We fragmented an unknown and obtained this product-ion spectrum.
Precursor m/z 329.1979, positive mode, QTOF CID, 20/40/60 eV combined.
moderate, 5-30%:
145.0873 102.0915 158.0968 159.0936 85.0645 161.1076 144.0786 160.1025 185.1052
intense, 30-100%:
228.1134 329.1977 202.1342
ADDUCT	[M+H]+
FORMULA	C18H24N4O2
SMILES	C1CCC(CNC(=O)Nc2cc(C)n(-c3cc(C)cc(C)c3)n2)O1
